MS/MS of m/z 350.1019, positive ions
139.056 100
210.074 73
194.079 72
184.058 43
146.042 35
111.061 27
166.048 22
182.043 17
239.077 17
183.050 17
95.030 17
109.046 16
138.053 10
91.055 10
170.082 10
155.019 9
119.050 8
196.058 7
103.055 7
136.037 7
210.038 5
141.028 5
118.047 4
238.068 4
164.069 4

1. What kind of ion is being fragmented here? [M+H]+
2. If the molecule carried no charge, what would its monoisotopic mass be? 349.0937
3. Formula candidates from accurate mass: C15H15F4NO4 (+2.6 ppm), C13H17F6NOS (+3.2 ppm), C16H11N7O3 (+6.5 ppm), C12H17ClF5N3O (-9.8 ppm); 94 CHNOPSFCl formulas within 10 ppm
4. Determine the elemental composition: C15H15F4NO4
5. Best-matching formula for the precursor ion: C15H16F4NO4+
6. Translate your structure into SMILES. CC(Oc1cccc(F)c1)C(=O)N1CCC(C(=O)O)(C(F)(F)F)C1
7. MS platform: Bruker timsTOF Pro 2
8. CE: 40 eV
9. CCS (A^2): 172.5
